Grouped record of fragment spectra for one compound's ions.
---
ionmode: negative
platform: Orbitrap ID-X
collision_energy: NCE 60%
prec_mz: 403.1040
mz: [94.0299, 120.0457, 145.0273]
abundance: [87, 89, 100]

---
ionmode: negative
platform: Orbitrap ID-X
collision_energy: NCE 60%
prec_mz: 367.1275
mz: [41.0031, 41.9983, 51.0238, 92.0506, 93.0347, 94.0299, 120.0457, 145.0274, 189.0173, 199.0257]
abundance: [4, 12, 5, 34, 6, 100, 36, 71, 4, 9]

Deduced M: 368.1346 from 403.1040 as [M+Cl]-; 368.1348 from 367.1275 as [M-H]-.
Q: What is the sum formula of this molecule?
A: C18H19F3N2O3
Q: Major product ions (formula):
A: from the [M+Cl]- precursor, 145.0273 C7H4F3-, 120.0457 C7H6NO-, 94.0299 C5H4NO-
Q: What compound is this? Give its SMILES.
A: COCCn1cc(C(=O)NC(C)c2cccc(C(F)(F)F)c2)ccc1=O
